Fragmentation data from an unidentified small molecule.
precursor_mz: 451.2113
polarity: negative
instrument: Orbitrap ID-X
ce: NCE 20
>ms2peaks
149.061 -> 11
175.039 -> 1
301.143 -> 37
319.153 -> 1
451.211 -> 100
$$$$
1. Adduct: [M-H]-
2. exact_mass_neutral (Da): 452.2199
3. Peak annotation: 301.143 C18H21O4-; 149.061 C9H9O2-
4. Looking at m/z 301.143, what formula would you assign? C18H21O4-
5. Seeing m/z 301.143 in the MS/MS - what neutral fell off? C9H10O2
6. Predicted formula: C27H32O6
7. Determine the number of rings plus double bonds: 12
8. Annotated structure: C=C(C)C(CC=C(C)C)Cc1c(O)cc(OC)c2c1OC(c1ccc(O)cc1OC)CC2=O
9. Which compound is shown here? (2S)-2'-methoxykurarinone
